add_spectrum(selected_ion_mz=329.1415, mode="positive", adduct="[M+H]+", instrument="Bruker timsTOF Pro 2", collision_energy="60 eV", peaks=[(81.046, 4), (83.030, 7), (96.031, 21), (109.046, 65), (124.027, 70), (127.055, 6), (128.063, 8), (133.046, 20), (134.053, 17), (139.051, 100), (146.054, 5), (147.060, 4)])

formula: C17H17FN4O2
smiles: COc1cc(-c2nc(C3(c4cc(F)ccc4C)CC3)no2)nn1C
